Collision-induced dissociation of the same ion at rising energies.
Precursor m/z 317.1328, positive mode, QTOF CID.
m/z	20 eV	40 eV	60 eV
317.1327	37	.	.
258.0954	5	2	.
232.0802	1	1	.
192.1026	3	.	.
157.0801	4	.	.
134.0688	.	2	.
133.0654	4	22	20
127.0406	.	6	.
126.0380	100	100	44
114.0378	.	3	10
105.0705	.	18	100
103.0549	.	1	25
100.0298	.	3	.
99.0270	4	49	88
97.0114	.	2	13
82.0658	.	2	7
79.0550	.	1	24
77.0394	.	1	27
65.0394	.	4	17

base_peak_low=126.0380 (C6H8NS+); base_peak_high=105.0705 (C8H9+)
1. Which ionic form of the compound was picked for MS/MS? [M+H]+
2. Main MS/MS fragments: 133.0654 C9H9O+; 126.0380 C6H8NS+; 105.0705 C8H9+; 103.0549 C8H7+; 97.0114 C5H5S+; 79.0550 C6H7+; 77.0394 C6H5+; 65.0394 C5H5+
3. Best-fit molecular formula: C17H20N2O2S
4. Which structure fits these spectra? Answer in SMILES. CCc1cnc(CN(C)C(=O)C2CCc3ccccc3O2)s1
